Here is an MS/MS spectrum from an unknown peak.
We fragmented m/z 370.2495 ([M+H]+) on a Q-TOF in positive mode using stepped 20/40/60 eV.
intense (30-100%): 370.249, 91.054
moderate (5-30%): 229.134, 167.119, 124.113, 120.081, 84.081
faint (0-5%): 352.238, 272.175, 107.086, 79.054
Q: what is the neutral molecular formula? C22H31N3O2. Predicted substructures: alcohol, tertiary amine, urea, benzene ring, piperidine, pyrrolidine. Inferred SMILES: CC1(O)CC2CC1CC2NC(=O)NC1C2CCC1N(Cc1ccccc1)C2.
